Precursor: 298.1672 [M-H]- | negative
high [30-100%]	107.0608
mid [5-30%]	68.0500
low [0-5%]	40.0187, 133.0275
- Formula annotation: C16H21N5O
- Interpreted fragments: 107.0608 C6H7N2-
- How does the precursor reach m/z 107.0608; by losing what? C10H13N3O
- Structure, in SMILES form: CCCc1nccnc1NC(=O)c1cc(C2CC2)nn1CC
- Instrument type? Orbitrap ID-X
- Energy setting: 60% (normalized)
